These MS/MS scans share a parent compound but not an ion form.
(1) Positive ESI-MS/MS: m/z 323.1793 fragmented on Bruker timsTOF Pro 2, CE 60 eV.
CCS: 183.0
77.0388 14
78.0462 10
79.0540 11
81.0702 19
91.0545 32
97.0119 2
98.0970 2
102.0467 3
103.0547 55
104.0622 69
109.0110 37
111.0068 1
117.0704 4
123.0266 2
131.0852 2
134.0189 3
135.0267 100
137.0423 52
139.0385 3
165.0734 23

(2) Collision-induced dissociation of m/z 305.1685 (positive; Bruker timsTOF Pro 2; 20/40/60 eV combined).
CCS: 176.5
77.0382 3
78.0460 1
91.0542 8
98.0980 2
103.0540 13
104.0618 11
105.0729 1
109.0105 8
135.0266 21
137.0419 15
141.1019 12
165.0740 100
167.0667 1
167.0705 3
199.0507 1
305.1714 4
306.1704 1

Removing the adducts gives 322.1720 from 323.1793 as [M+H]+; 322.1718 from 305.1685 as [M+H-H2O]+.
{"formula": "C17H26N2O2S", "fragments": "from the [M+H]+ precursor, 137.0423 C8H9S+, 135.0267 C8H7S+, 109.0110 C6H5S+, 104.0622 C8H8+, 103.0547 C8H7+", "smiles": "CCSc1ccc(C(C)NC(=O)NCC2CCC(O)C2)cc1", "name": "1-{1-[4-(ethylsulfanyl)phenyl]ethyl}-3-[(3-hydroxycyclopentyl)methyl]urea"}
